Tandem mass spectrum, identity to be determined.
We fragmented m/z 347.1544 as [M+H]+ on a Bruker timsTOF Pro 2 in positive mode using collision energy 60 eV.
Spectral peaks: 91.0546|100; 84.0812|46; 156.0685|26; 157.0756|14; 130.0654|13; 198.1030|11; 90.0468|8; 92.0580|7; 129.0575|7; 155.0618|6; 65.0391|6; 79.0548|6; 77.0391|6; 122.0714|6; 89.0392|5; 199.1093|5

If [M+H]+ is correct, the neutral compound is 347.1544 - 1.0073 = 346.1471 Da.
Even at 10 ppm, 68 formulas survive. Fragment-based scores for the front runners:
C14H23FN4O3S -1.1 ppm, 96%
C15H16F2N8 +1.5 ppm, 98%
C12H17F3N8O -1.8 ppm, 96%
C17H22N4O2S +2.2 ppm, 100%
C22H19FN2O -2.9 ppm, 96%
Result: C17H22N4O2S explains the most MS/MS signal at +2.2 ppm, RDBE 9.
Annotated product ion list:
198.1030 C12H12N3+, loss of C5H11NO2S
91.0546 C7H7+, loss of C10H16N4O2S; benzyl/tropylium
90.0468 C7H6+, loss of C10H17N4O2S
84.0812 C5H10N+, loss of C12H13N3O2S; tetrahydropyridinium (piperidine type)
65.0391 C5H5+, loss of C12H18N4O2S
Annotated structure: 6-methyl-N-{[3-(piperidine-1-sulfonyl)phenyl]methyl}pyrazin-2-amine (C17H22N4O2S), Cc1cncc(NCc2cccc(S(=O)(=O)N3CCCCC3)c2)n1
